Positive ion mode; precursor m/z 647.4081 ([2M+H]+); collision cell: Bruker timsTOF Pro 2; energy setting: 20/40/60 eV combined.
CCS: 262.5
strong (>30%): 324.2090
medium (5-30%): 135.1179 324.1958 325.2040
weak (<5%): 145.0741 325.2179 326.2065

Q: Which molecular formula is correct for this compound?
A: C20H25N3O
Q: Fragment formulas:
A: 324.2090 C20H26N3O+; 135.1179 C10H15+
Q: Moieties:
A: amide, benzene ring, imidazole
Q: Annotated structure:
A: CC(NC(=O)C12CC3CC(CC(C3)C1)C2)c1nc2ccccc2[nH]1
